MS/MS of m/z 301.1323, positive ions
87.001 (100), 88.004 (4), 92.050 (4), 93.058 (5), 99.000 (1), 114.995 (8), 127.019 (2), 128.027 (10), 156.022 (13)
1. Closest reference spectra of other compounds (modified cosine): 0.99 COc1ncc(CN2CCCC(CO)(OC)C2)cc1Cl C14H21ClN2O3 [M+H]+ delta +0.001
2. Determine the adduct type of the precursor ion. [M+H]+
3. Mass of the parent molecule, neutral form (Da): 300.1241
4. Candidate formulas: C14H21ClN2O3 (+3.2 ppm), C12H17F5N2O (-3.6 ppm), C12H18ClFN6 (-5.1 ppm); 37 CHNOPSFCl formulas within 10 ppm
5. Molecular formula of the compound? C14H21ClN2O3
6. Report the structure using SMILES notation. COc1ncc(CN2CC(CO)OC(C)(C)C2)cc1Cl
7. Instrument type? Bruker timsTOF Pro 2
8. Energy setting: 60 eV
9. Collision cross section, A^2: 174.1
